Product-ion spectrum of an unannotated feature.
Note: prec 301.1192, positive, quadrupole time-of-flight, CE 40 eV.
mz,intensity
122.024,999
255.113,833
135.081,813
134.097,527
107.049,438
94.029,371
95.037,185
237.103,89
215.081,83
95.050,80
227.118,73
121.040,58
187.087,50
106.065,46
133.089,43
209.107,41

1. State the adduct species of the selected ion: [M+H]+
2. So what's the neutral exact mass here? 300.1110
3. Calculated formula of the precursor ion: C16H17N2O4+
4. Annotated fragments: 255.113 C15H15N2O2+; 135.081 C9H11O+; 134.097 C9H12N+; 122.024 C6H4NO2+; 94.029 C5H4NO+
5. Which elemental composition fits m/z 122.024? C6H4NO2+
6. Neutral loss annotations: CH2O2 (formic acid (or H2O + CO)) to 255.113
7. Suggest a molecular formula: C16H16N2O4
8. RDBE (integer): 10
9. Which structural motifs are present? carboxylic acid; amide; benzene ring; pyridine
10. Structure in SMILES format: CC(C)(C(=O)O)c1ccc(NC(=O)c2cc[nH]c(=O)c2)cc1
